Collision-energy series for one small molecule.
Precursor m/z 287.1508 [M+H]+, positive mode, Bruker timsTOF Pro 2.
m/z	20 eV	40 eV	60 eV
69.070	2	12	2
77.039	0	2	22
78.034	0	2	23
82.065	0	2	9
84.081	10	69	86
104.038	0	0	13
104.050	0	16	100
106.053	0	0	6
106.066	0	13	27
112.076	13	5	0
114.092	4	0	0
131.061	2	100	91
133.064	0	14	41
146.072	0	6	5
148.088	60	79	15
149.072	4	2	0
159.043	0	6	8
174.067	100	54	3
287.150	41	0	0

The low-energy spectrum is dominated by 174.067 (C9H8N3O+), the high-energy spectrum by 104.050 (C7H6N+).
1. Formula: C15H18N4O2
2. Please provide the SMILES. CCc1cccnc1-c1noc(C2(C)CCCNC2=O)n1
